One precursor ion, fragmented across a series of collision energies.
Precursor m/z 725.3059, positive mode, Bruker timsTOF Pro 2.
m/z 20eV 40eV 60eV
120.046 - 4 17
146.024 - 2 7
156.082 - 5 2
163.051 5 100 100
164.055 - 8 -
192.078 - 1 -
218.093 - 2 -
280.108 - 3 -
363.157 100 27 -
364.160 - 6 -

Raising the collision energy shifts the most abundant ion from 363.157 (C19H19N6O2+) to 163.051 (C8H7N2O2+).
ADDUCT	[2M+H]+
FRAGMENTS	363.157 C19H19N6O2+, 163.051 C8H7N2O2+, 120.046 C7H6NO+
FORMULA	C19H18N6O2
SMILES	NC(=O)Nc1ccc(C(=O)N2CC(n3cc(-c4ccccc4)nn3)C2)cc1
